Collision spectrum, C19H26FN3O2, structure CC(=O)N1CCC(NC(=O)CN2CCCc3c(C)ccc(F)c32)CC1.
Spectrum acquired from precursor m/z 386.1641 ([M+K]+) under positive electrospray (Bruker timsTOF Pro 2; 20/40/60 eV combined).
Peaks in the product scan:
91.0556 <0.04> 117.0580 <0.10> 132.0816 <0.23> 140.0268 <0.08> 144.0817 <0.18> 192.0224 <0.04> 299.0965 <1.00>(C15H17FKN2O+) 386.1635 <0.11>(C19H26FKN3O2+)
